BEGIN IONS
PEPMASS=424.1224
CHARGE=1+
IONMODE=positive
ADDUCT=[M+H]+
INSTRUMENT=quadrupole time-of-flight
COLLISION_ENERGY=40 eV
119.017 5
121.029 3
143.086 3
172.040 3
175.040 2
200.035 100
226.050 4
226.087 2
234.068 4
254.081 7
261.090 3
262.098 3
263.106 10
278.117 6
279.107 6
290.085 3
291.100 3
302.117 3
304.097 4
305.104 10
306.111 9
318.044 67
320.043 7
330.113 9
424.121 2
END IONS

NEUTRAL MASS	423.1140
PRECURSOR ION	C23H22NO5S+
FRAGMENTS	318.044 C15H12NO5S+, 305.104 C19H15NO3+, 200.035 C11H6NO3+
FORMULA	C23H21NO5S
RDBE	14
GROUPS	lactam, sulfone, benzene ring
SMILES	CCc1ccc(C2c3c(oc4ccccc4c3=O)C(=O)N2C2CCS(=O)(=O)C2)cc1
